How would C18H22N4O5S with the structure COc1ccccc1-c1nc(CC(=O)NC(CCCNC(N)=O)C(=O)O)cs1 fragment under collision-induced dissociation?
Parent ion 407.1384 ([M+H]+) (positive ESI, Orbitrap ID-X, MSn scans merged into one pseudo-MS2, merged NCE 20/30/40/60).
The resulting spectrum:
- 204.0477=100 C11H10NOS+
- 232.0425=67 C12H10NO2S+
- 70.9949=45
- 231.0585=44 C12H11N2OS+
- 390.1116=33 C18H20N3O5S+
- 250.0529=30
- 44.9793=23
- 407.1386=14 C18H23N4O5S+
- 134.0600=14
- 216.0351=13 C11H8N2OS+
- 69.9871=13
- 217.0191=12
